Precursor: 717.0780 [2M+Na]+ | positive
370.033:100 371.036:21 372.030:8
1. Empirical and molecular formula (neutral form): C14H12F3NO4S
2. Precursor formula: C28H24F6N2NaO8S2+
3. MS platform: Bruker timsTOF Pro 2
4. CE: 20 eV
5. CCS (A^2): 244.5
